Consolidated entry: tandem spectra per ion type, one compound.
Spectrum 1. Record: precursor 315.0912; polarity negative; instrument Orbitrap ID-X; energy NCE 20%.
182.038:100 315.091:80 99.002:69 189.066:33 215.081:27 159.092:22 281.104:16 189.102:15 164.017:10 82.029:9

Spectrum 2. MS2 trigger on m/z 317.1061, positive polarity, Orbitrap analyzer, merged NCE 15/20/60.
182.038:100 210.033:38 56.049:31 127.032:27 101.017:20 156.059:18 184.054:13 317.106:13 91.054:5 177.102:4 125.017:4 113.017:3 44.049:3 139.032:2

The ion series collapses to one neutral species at 316.0985 from 315.0912 as [M-H]-, 316.0988 from 317.1061 as [M+H]+.
{"formula": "C15H16N4O2S", "fragments": "from the [M-H]- precursor, 215.081 C12H11N2O2-, 189.066 C10H9N2O2-, 182.038 C7H8N3OS-, 159.092 C10H11N2-, 99.002 C3H3N2S-", "smiles": "Cc1ccccc1NC(=O)N1CCN(c2nccs2)C(=O)C1"}
